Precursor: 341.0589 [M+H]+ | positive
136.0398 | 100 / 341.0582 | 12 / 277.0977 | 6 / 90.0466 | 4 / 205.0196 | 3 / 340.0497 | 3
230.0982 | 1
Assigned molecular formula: C17H12N2O4S. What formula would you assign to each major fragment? 277.0977 C17H13N2O2+; 136.0398 C7H6NO2+; 90.0466 C7H6+. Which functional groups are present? aniline nitrogen, nitro, sulfonamide, benzene ring. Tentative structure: O=[N+]([O-])c1cccc(CN2c3cccc4cccc(c34)S2(=O)=O)c1. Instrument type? Bruker timsTOF Pro 2. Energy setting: 20 eV. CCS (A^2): 172.5.
